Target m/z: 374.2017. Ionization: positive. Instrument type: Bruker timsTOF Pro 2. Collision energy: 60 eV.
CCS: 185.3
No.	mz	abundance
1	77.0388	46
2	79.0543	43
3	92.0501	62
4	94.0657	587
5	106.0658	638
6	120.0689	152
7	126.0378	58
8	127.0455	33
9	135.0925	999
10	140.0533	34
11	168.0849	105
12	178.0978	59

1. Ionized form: [M+H]+
2. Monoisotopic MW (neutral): 373.1936
3. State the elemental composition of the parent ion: C19H28N5OS+
4. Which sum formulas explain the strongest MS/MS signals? 168.0849 C9H14NS+; 135.0925 C8H11N2+; 120.0689 C7H8N2+; 106.0658 C7H8N+; 94.0657 C6H8N+
5. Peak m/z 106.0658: C7H8N+
6. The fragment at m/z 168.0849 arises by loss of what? C10H14N4O
7. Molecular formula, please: C19H27N5OS
8. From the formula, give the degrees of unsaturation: 9
9. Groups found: aniline nitrogen; urea; pyridine; piperidine; thiazole
10. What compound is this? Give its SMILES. CCc1csc(C2CCCN(C(=O)NCc3cccc(N(C)C)n3)C2)n1
